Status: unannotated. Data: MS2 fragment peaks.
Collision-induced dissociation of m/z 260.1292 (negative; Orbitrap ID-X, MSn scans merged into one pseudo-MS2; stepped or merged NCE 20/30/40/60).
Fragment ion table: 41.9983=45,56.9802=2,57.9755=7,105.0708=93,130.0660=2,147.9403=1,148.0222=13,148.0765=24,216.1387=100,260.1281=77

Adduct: [M-H]-
Give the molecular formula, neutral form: C15H19NO3
Translate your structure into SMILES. Cc1cccc(C)c1C(=O)N1CCCC(C(=O)O)C1
